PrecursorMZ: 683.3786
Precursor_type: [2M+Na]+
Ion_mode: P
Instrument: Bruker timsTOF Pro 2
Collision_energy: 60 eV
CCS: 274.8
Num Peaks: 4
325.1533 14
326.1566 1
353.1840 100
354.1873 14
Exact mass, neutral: 330.1943. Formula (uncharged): C19H26N2O3. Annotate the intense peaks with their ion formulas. 353.1840 C19H26N2NaO3+; 325.1533 C17H22N2NaO3+. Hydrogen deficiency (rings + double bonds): 8. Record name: 3-[(4-cyclobutylphenyl)formamido]-3-(oxan-4-yl)propanamide. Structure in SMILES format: c1(C(=O)NC(CC(N)=O)C2CCOCC2)ccc(C2CCC2)cc1.
